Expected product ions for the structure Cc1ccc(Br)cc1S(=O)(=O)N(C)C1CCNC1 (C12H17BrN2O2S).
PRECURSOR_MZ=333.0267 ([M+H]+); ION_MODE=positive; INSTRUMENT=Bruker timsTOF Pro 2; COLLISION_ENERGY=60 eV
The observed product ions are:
68.0507 7 C4H6N+
70.0656 55 C4H8N+
71.0612 6 C3H7N2+
84.0807 6 C5H10N+
85.0761 8 C4H9N2+
89.0388 51 C7H5+
90.0468 100 C7H6+
98.0850 7 C5H10N2+
99.0919 84 C5H11N2+
128.0631 6
130.0784 7
168.9648 81 C7H6Br+
CCS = 167.7
